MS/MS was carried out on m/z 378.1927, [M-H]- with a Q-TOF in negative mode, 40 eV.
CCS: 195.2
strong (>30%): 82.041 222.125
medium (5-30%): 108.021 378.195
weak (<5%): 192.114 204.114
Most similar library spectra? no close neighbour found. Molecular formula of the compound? C21H25N5O2. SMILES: CC(C(=O)Nc1ccnn1Cc1cnn(-c2ccccc2)c1)C1CCOCC1.
